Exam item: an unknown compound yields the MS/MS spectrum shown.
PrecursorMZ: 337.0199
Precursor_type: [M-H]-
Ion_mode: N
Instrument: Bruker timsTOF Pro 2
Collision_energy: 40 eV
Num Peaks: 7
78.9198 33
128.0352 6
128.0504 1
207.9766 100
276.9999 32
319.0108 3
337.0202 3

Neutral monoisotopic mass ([M-H]-): 337.0199 + 1.0073 = 338.0272 Da
The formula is C14H15BrN2O3 (+1.7 ppm, RDBE 8).
Product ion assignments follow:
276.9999 C12H10BrN2O-, loss of C2H4O2
207.9766 C9H7BrN-, loss of C5H7NO3
128.0352 C5H6NO3-, loss of C9H8BrN
78.9198 Br-, loss of C14H14N2O3; bromide
What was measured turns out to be Cc1ccc(Br)c2[nH]c(C(=O)NC3COCC3O)cc12, i.e. C14H15BrN2O3.
